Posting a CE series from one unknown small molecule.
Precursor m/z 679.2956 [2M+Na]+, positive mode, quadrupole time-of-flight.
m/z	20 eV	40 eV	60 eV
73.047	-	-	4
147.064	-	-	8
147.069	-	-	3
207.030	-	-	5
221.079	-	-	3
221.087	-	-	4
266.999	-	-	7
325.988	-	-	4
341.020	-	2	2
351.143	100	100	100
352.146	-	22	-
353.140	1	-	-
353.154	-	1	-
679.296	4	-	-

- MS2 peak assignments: 351.143 C17H20N4NaO3+
- Predicted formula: C17H20N4O3
- SMILES: Cc1noc2ncc(NC(=O)C3CCCN(C(=O)C4CC4)C3)cc12
- Exam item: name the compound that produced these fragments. 1-cyclopropanecarbonyl-N-{3-methyl-[1,2]oxazolo[5,4-b]pyridin-5-yl}piperidine-3-carboxamide
